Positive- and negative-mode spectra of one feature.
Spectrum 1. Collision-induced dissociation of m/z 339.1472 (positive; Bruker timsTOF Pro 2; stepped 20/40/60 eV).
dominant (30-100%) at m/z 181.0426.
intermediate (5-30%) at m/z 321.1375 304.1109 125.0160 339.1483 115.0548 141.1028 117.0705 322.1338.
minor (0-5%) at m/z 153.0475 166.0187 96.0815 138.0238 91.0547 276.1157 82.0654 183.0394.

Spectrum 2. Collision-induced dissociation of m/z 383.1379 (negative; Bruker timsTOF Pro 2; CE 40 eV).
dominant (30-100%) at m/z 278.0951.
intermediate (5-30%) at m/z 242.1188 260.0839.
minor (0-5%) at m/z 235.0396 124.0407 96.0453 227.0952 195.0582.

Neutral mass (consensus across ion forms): 338.1399 from 339.1472 as [M+H]+; 338.1397 from 383.1379 as [M+HCOO]-
Determine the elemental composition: C17H23ClN2O3. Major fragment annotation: from the [M+H]+ precursor, 321.1375 C17H22ClN2O2+, 304.1109 C17H19ClNO2+, 181.0426 C10H10ClO+, 125.0160 C7H6Cl+, 115.0548 C9H7+. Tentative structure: CC(C)c1ccc(C(=O)N2CCCC(O)(CC(N)=O)C2)cc1Cl. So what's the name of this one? 2-{1-[3-chloro-4-(propan-2-yl)benzoyl]-3-hydroxypiperidin-3-yl}acetamide.
